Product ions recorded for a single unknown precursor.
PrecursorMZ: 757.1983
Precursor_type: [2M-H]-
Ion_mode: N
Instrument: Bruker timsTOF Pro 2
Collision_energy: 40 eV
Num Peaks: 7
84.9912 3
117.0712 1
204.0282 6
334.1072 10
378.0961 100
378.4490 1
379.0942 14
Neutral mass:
379.1031
Precursor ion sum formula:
C38H31F6N2O8-
Peak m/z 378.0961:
C19H15F3NO4-
Formula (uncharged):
C19H16F3NO4
Anyone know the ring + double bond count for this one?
11
Substructure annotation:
carboxylic acid; amide; benzene ring; pyrrolidine; trifluoromethyl
SMILES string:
O=C(O)C1CN(C(=O)c2ccccc2OC(F)(F)F)CC1c1ccccc1
